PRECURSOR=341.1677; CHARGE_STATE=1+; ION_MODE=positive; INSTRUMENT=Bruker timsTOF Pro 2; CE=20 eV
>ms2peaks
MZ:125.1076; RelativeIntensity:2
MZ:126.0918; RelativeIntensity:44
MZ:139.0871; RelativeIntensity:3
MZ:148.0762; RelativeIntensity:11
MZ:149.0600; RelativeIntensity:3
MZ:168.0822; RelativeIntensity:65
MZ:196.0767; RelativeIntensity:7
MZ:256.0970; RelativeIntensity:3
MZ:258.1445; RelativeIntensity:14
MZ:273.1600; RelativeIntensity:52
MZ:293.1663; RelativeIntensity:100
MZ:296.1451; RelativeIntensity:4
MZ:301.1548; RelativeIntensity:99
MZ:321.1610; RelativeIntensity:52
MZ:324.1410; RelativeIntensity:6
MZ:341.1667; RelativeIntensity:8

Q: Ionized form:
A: [M+H]+
Q: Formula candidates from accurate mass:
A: C20H24N2OS (-1.5 ppm), C17H22F2N2O3 (+1.7 ppm), C15H22ClFN6 (+7.6 ppm); 45 CHNOPSFCl formulas within 10 ppm
Q: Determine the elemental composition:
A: C17H22F2N2O3
Q: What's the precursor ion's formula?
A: C17H23F2N2O3+
Q: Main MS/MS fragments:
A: 324.1410 C17H20F2NO3+, 321.1610 C17H22FN2O3+, 301.1548 C17H21N2O3+, 293.1663 C16H22FN2O2+, 273.1600 C16H21N2O2+, 196.0767 C10H11FNO2+, 168.0822 C9H11FNO+, 126.0918 C7H12NO+
Q: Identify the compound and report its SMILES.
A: CCOc1ccccc1C(F)(F)C(=O)N1CCCC(CC(N)=O)C1
Q: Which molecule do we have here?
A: 2-{1-[2-(2-ethoxyphenyl)-2,2-difluoroacetyl]piperidin-3-yl}acetamide
